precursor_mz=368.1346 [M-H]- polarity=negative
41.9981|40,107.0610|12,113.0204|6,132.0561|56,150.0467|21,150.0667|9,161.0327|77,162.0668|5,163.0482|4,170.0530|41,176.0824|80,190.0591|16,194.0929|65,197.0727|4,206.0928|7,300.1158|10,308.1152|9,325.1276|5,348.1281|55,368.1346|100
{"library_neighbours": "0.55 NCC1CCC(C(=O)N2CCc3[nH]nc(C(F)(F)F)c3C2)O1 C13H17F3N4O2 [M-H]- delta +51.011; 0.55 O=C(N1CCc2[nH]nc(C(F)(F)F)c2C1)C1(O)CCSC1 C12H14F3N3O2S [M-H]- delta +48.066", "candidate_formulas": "C13H28ClN5OS2 (-1.4 ppm), C16H18F3N5O2 (+1.7 ppm), C18H27NO3S2 (-3.7 ppm), C10H20F5N5O4 (-4.5 ppm), C16H27ClF2NO2P (-4.7 ppm); 39 CHNOPSFCl formulas within 5 ppm", "formula": "C16H18F3N5O2", "fragments": "348.1281 C16H16F2N5O2-; 194.0929 C9H12N3O2-; 176.0824 C9H10N3O-; 161.0327 C6H4F3N2-; 132.0561 C7H6N3-", "smiles": "CC1Cc2c(C(=O)N3CCc4[nH]nc(C(F)(F)F)c4C3)n[nH]c2C(C)O1", "instrument": "Orbitrap ID-X", "collision_energy": "NCE 20/30/60 merged"}
